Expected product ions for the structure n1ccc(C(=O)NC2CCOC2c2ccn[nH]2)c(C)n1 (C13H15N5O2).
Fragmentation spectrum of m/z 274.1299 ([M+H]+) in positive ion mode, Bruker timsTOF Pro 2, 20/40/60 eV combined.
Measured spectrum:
above 30% of base peak | 274.1303 [C13H16N5O2+],256.1202 [C13H14N5O+],175.0987,137.0721 [C7H9N2O+],109.0769 [C6H9N2+],174.0673 [C9H8N3O+]
5-30% | 121.0405 [C6H5N2O+],162.0670 [C8H8N3O+],95.0612 [C5H7N2+],228.1254 [C12H14N5+],134.0722 [C7H8N3+],81.0459 [C4H5N2+],119.0613 [C7H7N2+],93.0462 [C5H5N2+],136.0876 [C7H10N3+],216.1253 [C11H14N5+]
CCS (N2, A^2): 165.9
